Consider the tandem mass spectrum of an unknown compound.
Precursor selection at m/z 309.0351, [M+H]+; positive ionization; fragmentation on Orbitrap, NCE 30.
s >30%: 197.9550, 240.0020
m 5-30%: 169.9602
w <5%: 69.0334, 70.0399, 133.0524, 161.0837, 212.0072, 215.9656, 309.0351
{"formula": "C12H13BrN4O", "smiles": "n1(CC(C)C(=O)Nc2ccc(Br)cc2)cncn1"}
